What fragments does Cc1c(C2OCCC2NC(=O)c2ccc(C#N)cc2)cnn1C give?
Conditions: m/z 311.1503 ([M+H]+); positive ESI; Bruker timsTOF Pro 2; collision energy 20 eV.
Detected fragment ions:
97.0766 248
130.0291 364
137.0712 27
147.0919 35
164.1182 127
165.1040 106
181.1214 24
215.0817 1000
281.1396 33
293.1397 226
311.1504 357
